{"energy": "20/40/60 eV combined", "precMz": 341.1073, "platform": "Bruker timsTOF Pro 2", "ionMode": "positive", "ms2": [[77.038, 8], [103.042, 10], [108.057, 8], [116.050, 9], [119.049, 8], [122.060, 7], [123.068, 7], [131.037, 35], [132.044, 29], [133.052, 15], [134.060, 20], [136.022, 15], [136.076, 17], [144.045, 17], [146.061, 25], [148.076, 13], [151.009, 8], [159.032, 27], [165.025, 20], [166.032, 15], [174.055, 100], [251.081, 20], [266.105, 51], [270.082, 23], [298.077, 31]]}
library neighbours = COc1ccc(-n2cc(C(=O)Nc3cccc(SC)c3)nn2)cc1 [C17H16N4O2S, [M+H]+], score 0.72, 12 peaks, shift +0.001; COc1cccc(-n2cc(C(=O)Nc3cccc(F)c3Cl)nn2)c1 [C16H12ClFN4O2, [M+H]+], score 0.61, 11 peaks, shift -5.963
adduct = [M+H]+
neutral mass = 340.0994
formula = C17H16N4O2S
groups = amide; methoxy; thioether; benzene ring
smiles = COc1ccc(-n2cc(C(=O)Nc3ccccc3SC)nn2)cc1
name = 1-(4-methoxyphenyl)-N-[2-(methylsulfanyl)phenyl]-1H-1,2,3-triazole-4-carboxamide
